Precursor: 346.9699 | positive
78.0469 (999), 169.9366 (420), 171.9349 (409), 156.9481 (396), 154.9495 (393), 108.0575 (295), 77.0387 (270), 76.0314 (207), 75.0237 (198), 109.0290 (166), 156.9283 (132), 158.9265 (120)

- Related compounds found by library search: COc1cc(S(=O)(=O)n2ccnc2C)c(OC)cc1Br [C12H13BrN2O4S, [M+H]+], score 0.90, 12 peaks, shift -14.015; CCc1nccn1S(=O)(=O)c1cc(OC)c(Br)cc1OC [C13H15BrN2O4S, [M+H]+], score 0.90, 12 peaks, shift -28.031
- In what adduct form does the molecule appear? [M+H]+
- Anyone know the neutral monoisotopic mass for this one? 345.9623
- What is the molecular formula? C11H11BrN2O4S
- Identify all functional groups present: methoxy, benzene ring, pyrazole, aryl bromide
- Structure, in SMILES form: c1(OC)cc(Br)c(OC)cc1S(=O)(=O)n1cccn1
- Which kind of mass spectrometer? Bruker timsTOF Pro 2
- Energy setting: 60 eV
- CCS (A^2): 163.7
